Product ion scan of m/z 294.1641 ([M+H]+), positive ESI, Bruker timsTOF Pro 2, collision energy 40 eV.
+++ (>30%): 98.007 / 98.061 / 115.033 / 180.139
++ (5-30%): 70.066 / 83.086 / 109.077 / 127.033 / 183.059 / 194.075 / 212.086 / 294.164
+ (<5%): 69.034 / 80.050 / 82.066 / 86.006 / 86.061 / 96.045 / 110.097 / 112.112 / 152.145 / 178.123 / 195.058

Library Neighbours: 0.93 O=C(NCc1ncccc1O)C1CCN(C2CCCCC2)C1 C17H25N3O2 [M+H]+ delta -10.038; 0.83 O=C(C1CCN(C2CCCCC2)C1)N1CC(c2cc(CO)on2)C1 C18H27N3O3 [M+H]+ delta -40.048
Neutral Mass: 293.1562
Candidate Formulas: C15H23N3OS (+2.2 ppm), C20H20FN (-3.9 ppm), C14H28ClNOS (-4.1 ppm), C17H21F2NO (-7.8 ppm); 18 CHNOPSFCl formulas within 10 ppm
Formula: C15H23N3OS
Rdbe: 6
Smiles: O=C(NCc1nccs1)C1CCN(C2CCCCC2)C1
